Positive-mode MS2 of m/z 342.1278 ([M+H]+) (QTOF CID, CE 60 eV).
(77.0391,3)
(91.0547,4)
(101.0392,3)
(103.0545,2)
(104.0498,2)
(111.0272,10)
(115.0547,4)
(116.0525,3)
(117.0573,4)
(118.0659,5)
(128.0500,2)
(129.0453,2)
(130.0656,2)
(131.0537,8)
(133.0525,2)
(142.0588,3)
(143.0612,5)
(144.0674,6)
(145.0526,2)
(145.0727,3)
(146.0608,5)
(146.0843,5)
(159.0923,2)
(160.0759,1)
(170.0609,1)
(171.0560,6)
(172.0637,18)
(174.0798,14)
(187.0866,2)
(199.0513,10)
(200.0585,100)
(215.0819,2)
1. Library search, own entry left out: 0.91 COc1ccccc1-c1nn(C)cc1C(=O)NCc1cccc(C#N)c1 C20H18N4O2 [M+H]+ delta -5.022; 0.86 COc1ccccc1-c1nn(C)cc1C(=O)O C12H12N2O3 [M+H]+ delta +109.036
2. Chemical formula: C18H19N3O2S
3. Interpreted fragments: 200.0585 C11H8N2O2+, 199.0513 C11H7N2O2+, 174.0798 C10H10N2O+, 172.0637 C10H8N2O+, 171.0560 C10H7N2O+, 146.0843 C9H10N2+, 144.0674 C9H8N2+, 111.0272 C6H7S+
4. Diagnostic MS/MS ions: 77.0391 = phenyl
5. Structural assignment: COc1ccccc1-c1nn(C)cc1C(=O)NCCc1cccs1
